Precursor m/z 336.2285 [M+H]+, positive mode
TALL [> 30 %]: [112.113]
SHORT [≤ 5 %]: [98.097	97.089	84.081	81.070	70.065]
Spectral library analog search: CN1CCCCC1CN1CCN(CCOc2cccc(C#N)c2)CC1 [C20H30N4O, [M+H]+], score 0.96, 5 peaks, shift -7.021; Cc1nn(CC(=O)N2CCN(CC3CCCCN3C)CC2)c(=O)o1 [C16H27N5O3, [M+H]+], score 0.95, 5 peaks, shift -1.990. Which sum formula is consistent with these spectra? C18H29N3O3. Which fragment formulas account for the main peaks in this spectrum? 112.113 C7H14N+. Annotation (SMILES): CN1CCCCC1CN1CCN(C(=O)C2(C(=O)O)CC=CC2)CC1. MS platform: Bruker timsTOF Pro 2. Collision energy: 60 eV. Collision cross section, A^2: 171.8.
